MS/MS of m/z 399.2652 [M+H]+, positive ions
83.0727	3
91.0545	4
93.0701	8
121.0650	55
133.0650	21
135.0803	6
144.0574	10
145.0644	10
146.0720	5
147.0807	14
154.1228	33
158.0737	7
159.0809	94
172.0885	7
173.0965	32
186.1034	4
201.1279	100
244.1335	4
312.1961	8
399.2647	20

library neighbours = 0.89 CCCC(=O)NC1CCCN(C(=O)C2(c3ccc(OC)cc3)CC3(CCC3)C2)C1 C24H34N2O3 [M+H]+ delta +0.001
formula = C24H34N2O3
groups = amide, methoxy, tertiary amine, benzene ring, piperidine
smiles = COc1ccc(C2(C(=O)NC3CCN(C4CCOC4)CC3)CC3(CCC3)C2)cc1
instrument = Bruker timsTOF Pro 2
collision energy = 40 eV
ccs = 203.2
